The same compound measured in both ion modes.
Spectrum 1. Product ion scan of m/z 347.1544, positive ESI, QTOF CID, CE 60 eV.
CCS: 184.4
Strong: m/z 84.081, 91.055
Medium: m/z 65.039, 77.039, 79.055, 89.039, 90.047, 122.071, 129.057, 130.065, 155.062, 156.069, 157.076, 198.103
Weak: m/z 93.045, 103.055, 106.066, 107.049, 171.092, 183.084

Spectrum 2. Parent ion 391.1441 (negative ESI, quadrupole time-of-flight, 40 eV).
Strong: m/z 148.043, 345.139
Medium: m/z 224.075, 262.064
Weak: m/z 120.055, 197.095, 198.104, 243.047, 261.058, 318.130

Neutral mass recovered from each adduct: 346.1471 from 347.1544 as [M+H]+, 346.1459 from 391.1441 as [M+HCOO]-.
Top-ranked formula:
C17H22N4O2S
Label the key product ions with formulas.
from the [M+HCOO]- precursor, 345.139 C17H21N4O2S-; 262.064 C12H12N3O2S-; 224.075 C11H14NO2S-; 198.104 C12H12N3-; 148.043 C5H10NO2S-
Proposed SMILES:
Cc1cncc(NCc2cccc(S(=O)(=O)N3CCCCC3)c2)n1
